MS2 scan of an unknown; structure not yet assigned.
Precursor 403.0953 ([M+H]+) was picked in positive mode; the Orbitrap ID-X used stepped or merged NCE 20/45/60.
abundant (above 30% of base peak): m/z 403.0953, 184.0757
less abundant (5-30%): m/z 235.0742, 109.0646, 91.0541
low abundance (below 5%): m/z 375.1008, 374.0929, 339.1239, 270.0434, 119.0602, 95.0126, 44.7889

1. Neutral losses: CO (carbon monoxide) to 375.1008
2. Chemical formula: C22H15ClN4O2
3. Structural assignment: Cc1cccc(-n2c(-c3ccco3)nc3c(cnn3-c3ccccc3Cl)c2=O)c1
